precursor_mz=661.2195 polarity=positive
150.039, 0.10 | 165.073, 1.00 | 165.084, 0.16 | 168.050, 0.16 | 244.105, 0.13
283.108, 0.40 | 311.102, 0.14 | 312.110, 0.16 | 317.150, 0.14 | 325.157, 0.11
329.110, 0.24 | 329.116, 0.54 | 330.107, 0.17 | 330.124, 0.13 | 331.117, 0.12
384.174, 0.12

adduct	[2M+H]+
neutral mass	330.1072
formula	C14H22N2O3S2
fragments	165.073 C10H13S+
smiles	CCS(=O)(=O)NCC(=O)NCc1cc2c(s1)CCCCC2
instrument	Bruker timsTOF Pro 2
collision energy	20/40/60 eV combined
ccs	235.8
